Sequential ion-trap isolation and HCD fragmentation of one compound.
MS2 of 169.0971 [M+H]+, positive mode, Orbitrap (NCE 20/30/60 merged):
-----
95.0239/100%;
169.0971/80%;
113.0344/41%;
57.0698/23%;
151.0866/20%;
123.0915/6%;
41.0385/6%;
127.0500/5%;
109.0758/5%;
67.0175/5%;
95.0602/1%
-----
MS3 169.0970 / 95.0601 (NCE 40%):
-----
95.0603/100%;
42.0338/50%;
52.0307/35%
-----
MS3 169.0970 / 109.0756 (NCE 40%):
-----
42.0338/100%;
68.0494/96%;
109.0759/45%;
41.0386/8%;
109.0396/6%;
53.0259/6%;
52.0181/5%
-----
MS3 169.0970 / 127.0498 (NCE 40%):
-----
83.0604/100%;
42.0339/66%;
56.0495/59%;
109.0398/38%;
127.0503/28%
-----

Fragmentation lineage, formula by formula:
C8H13N2O2+, minus C3H6O2 gives C5H7N2+
C8H13N2O2+, minus C2H4O2 gives C6H9N2+
C8H13N2O2+, minus C3H6 gives C5H7N2O2+
1. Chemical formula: C8H12N2O2
2. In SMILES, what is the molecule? C(C)(CC)n1ccc(C(=O)O)n1
